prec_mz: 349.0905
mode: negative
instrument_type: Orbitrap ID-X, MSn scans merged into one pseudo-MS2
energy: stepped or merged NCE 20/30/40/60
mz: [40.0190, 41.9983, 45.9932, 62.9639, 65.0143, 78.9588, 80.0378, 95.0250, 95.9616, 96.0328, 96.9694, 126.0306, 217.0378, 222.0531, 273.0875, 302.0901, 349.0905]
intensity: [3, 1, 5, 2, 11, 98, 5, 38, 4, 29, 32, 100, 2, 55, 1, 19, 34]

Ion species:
[M-H]-
If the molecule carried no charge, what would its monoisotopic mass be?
350.0991
Identify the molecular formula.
C11H19N4O7P
Product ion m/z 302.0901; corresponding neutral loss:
HNO2
Fingerprint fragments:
96.9694 = dihydrogen phosphate; 78.9588 = metaphosphate
Elucidated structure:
Cc1ncc([N+](=O)[O-])n1CC(CN1CCOCC1)OP(=O)(O)O
What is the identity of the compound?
Dextrorotation nimorazole phosphate ester
